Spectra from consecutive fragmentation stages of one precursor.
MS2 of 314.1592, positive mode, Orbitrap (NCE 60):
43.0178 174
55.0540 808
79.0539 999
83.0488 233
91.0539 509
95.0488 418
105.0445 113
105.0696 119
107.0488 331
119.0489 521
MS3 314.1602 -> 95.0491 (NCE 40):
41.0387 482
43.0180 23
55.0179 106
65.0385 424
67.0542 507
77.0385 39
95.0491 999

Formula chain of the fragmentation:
C15H24NO6+ -(C9H17NO5)-> C6H7O+
Q: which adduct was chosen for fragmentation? [M+NH4]+
Molecular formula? C15H20O6
State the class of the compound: Pyranones and derivatives
Substance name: Phomopsolide B
Inferred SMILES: CC=C(C)C(=O)OC1C=CC(=O)OC1C=CC(O)C(C)O
